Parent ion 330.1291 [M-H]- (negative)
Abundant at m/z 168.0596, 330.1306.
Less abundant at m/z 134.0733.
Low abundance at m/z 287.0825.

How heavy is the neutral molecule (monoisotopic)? 331.1354
Possible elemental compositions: C17H21N3O2S (+2.8 ppm), C19H22ClNO2 (+7.5 ppm), C14H22F5NS (-8.9 ppm); 54 CHNOPSFCl formulas within 10 ppm
Candidate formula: C17H21N3O2S
What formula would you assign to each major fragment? 168.0596 C7H10N3S-
Candidate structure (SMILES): COc1cc(CC(=O)Nc2nc3c(s2)CN(C)CC3)ccc1C
MS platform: Bruker timsTOF Pro 2
Collision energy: 20 eV
CCS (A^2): 188.6
